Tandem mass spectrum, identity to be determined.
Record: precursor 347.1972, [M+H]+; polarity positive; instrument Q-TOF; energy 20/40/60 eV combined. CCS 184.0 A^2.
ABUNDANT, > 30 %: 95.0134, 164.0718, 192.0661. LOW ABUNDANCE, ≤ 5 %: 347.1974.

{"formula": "C19H26N2O4", "smiles": "O=C(NC1CC(OCC)C12CCC2)C1CCCN1C(=O)c1ccco1"}
